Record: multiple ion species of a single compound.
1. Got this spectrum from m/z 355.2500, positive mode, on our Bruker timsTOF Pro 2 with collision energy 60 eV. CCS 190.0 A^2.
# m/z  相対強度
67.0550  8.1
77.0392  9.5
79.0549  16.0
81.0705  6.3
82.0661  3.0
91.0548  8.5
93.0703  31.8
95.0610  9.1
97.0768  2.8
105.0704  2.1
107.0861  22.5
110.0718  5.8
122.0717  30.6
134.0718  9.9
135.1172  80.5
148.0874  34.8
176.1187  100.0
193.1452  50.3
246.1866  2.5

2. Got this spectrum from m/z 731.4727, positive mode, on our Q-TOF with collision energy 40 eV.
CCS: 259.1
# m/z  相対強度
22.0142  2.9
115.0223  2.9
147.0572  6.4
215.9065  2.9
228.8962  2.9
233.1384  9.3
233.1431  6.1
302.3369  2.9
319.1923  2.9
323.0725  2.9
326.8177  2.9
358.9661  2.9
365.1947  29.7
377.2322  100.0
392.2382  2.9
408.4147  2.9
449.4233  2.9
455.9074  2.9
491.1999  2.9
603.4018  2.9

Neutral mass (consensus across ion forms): 354.2427 from 355.2500 as [M+H]+, 354.2417 from 731.4727 as [2M+Na]+
Candidate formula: C21H30N4O
Main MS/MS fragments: from the [M+H]+ precursor, 193.1452 C10H17N4+; 176.1187 C10H14N3+; 148.0874 C8H10N3+; 135.1172 C10H15+; 93.0703 C7H9+
Structure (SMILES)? Cc1ccc(N2CCCC(NC(=O)C3C4CC5CC(C4)CC3C5)C2)nn1
